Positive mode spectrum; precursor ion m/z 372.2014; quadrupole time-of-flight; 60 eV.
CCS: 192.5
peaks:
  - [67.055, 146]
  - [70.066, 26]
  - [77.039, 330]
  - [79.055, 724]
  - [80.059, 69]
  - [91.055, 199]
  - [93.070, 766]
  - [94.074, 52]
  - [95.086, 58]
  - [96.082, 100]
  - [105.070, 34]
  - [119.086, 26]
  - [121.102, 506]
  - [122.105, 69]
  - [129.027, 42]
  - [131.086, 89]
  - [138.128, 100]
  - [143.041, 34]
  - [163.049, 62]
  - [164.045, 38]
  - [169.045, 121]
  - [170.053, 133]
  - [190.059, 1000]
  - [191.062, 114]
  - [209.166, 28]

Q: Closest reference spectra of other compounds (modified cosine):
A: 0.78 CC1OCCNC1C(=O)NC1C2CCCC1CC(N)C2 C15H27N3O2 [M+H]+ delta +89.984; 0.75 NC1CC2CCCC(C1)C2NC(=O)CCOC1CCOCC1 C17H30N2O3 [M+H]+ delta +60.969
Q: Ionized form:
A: [M+H]+
Q: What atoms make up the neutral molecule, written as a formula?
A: C17H24F3N5O
Q: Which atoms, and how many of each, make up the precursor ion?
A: C17H25F3N5O+
Q: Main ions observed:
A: 190.059 C7H7F3N3+, 121.102 C9H13+, 93.070 C7H9+, 79.055 C6H7+, 77.039 C6H5+
Q: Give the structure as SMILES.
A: NC1C2CCCC1CC(C(=O)NCCNc1nccc(C(F)(F)F)n1)C2
